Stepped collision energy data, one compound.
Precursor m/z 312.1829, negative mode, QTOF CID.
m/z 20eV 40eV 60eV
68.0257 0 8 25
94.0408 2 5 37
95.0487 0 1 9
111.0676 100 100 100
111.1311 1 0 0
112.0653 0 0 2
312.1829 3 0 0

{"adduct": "[M-H]-", "formula": "C17H23N5O", "smiles": "CC(NC(=O)NC(c1ccccc1)C1CCCC1)c1nc[nH]n1"}
